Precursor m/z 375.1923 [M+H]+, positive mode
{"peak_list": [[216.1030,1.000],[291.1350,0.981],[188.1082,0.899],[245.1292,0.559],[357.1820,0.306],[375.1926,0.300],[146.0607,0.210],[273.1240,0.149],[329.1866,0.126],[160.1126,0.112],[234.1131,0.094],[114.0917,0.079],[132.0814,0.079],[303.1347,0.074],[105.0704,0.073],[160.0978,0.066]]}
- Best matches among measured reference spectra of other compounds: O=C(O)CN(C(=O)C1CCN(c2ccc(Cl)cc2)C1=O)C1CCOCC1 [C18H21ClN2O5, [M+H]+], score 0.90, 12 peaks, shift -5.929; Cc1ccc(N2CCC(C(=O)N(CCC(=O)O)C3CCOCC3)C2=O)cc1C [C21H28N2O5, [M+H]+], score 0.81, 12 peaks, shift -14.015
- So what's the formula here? C20H26N2O5
- Moieties: carboxylic acid; amide; lactam; benzene ring
- SMILES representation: Cc1ccc(N2CCC(C(=O)N(CC(=O)O)C3CCOCC3)C2=O)cc1C
- Name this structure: 2-{1-[1-(3,4-dimethylphenyl)-2-oxopyrrolidin-3-yl]-N-(oxan-4-yl)formamido}acetic acid
- Instrument: Bruker timsTOF Pro 2
- Collision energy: stepped 20/40/60 eV
- CCS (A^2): 193.5
